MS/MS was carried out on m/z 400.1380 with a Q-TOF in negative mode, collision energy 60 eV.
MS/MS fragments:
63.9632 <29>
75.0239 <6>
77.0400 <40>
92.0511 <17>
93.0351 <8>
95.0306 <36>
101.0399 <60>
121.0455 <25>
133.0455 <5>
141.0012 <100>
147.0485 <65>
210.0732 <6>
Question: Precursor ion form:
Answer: [M-H]-
Question: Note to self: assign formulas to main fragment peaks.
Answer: 147.0485 C6H11O2S-; 141.0012 C6H5O2S-; 101.0399 C8H5-; 95.0306 C6H4F-; 77.0400 C6H5-
Question: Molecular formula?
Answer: C22H24FNO3S
Question: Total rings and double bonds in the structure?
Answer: 11
Question: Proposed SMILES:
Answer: O=C(NC1CC1c1cccc(F)c1)C1(S(=O)(=O)c2ccccc2)CCCCC1
